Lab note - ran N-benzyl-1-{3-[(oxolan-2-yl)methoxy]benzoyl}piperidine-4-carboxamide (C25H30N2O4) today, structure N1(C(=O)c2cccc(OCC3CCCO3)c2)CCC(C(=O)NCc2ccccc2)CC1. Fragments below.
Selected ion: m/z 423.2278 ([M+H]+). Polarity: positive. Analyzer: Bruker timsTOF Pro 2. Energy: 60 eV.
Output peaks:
- over 30%: 93.0341 / 121.0293
- 5 to 30%: 85.0650 / 205.0864
- up to 5%: 65.0389 / 91.0548
Collision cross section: 208.3
